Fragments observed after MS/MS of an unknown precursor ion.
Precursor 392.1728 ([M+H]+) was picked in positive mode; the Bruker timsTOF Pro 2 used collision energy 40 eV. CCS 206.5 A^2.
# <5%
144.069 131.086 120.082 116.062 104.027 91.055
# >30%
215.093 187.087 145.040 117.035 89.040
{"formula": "C21H21N5O3", "rdbe": "14", "name": "propan-2-yl 3-{2-[2-(2,3-dihydro-1H-indol-1-yl)-2-oxoethyl]-2H-1,2,3,4-tetrazol-5-yl}benzoate", "smiles": "c1ccc2c(c1)N(C(=O)Cn1nnc(-c3cccc(C(=O)OC(C)C)c3)n1)CC2"}
